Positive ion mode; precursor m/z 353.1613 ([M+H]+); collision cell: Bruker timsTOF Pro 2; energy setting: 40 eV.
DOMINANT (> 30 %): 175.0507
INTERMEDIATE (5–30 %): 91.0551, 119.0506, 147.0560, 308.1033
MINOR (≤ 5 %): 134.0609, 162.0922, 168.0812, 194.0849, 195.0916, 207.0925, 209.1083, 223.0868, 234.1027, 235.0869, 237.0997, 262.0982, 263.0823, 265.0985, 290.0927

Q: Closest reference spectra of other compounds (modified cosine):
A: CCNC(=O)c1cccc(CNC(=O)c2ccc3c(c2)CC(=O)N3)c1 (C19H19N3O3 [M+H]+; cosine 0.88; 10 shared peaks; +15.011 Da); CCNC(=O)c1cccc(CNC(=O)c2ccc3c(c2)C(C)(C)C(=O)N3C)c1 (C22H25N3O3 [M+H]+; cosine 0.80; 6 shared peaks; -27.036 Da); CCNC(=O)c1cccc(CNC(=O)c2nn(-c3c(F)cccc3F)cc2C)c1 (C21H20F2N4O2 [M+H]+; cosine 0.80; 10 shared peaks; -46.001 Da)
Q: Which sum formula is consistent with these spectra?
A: C19H20N4O3
Q: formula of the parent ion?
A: C19H21N4O3+
Q: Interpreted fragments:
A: 308.1033 C17H14N3O3+; 175.0507 C9H7N2O2+; 147.0560 C8H7N2O+; 119.0506 C8H7O+; 91.0551 C7H7+
Q: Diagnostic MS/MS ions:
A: 91.0551 = benzyl/tropylium
Q: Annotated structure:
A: C(C)NC(=O)c1cccc(CNC(=O)c2cn(C)nc2-c2ccoc2)c1
